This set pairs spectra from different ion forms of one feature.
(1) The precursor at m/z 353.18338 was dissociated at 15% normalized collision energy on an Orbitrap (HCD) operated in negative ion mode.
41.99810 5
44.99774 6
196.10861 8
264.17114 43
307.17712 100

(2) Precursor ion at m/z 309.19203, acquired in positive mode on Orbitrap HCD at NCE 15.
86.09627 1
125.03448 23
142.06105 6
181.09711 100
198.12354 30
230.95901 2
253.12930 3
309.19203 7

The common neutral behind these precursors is 308.1852 from 353.18338 as [M+HCOO]-, 308.1848 from 309.19203 as [M+H]+.
From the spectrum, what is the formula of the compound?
C15H24N4O3
Which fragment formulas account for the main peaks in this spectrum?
from the [M+H]+ precursor, 198.12354 C9H16N3O2+, 181.09711 C9H13N2O2+, 142.06105 C5H8N3O2+, 125.03448 C5H5N2O2+
Annotated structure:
CC(C)(C)n1cc(CNC(=O)NCC2CCC2)c(=O)[nH]c1=O
